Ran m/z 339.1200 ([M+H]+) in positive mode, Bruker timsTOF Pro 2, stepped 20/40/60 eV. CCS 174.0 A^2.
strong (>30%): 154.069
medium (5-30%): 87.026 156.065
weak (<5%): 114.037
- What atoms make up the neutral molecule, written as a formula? C16H22N2O2S2
- Identified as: N-[2-(4,5-dimethyl-1,3-thiazol-2-yl)propan-2-yl]-2-phenylethane-1-sulfonamide
- Proposed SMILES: S(=O)(=O)(CCc1ccccc1)NC(C)(C)c1nc(C)c(C)s1
